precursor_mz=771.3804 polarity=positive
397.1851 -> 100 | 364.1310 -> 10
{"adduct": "[2M+Na]+", "formula": "C19H26N4O4", "instrument": "Bruker timsTOF Pro 2", "collision_energy": "20 eV", "ccs": "263.9"}
